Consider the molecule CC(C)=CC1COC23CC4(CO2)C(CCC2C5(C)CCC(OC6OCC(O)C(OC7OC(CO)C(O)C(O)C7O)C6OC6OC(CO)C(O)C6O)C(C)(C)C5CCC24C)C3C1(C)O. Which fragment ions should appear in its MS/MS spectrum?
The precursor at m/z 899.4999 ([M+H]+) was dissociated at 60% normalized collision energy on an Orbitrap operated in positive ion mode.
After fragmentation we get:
    147.1169 / 36
    145.1014 / 42
    135.1172 / 59
    133.1015 / 61
    121.1014 / 67
    119.0858 / 68
    109.1014 / 76
    107.0856 / 99
    105.0700 / 57
    97.0285 / 87
    95.0856 / 84
    93.0699 / 80
    91.0542 / 71
    85.0285 / 93
    81.0699 / 75
    79.0543 / 52
    73.0284 / 49
    69.0700 / 47
    69.0335 / 100
    67.0543 / 51
